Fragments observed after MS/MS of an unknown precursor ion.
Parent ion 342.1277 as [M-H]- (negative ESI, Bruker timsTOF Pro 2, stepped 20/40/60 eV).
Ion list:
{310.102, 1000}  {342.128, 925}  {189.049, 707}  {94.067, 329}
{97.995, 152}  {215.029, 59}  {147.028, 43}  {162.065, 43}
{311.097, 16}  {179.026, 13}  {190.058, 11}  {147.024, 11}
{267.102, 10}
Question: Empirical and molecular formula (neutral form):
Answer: C18H21N3O2S
Question: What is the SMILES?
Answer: COCC1=CCN(C(=O)Nc2nc(Cc3ccccc3)cs2)CC1
